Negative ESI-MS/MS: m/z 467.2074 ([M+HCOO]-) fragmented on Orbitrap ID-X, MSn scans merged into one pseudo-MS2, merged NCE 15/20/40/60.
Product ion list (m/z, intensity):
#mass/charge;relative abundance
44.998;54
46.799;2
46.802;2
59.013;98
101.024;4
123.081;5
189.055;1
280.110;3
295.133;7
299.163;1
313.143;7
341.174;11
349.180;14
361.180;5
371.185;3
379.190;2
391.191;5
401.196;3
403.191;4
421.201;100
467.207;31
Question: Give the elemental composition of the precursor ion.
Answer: C24H32FO8-
Question: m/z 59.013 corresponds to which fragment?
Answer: C2H3O2-
Question: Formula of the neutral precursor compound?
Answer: C23H31FO6
Question: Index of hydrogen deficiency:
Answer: 8
Question: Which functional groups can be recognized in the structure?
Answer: ester; ketone; alcohol; steroid-type tetracycle
Question: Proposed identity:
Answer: Fludrocortisone acetate
Question: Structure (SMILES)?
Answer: CC(=O)OCC(=O)C1(O)CCC2C3CCC4=CC(=O)CCC4(C)C3(F)C(O)CC21C
